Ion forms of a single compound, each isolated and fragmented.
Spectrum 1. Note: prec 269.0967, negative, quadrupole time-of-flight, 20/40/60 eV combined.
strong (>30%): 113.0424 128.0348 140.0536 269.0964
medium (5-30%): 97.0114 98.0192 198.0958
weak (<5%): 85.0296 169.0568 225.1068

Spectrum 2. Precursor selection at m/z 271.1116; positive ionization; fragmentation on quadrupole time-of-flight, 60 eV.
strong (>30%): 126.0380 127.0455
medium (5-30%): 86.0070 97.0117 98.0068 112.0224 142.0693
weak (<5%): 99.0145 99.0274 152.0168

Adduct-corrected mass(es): 270.1040 from 269.0967 as [M-H]-; 270.1043 from 271.1116 as [M+H]+.
{"formula": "C12H18N2O3S", "fragments": "from the [M+H]+ precursor, 142.0693 C7H12NS+, 127.0455 C6H9NS+, 126.0380 C6H8NS+, 86.0070 C3H4NS+", "smiles": "CCC(NC(=O)c1scnc1C(C)(C)C)C(=O)O"}
